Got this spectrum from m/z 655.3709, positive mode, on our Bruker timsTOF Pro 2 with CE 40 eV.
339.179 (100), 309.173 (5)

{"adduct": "[2M+Na]+", "neutral_mass": "316.1899", "formula": "C17H24N4O2", "precursor_ion": "C34H48N8NaO4+", "fragments": "339.179 C17H24N4NaO2+"}
